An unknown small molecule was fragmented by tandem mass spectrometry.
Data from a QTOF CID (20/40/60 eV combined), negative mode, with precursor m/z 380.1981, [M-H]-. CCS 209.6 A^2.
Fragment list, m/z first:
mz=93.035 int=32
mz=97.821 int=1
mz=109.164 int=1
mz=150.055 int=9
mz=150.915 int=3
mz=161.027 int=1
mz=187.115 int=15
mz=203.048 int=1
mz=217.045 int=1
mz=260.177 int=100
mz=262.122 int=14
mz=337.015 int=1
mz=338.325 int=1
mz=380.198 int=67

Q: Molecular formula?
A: C22H27N3O3
Q: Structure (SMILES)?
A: CNC(=O)CC1(CNC(=O)c2ccccc2Oc2cccnc2)CCCCC1
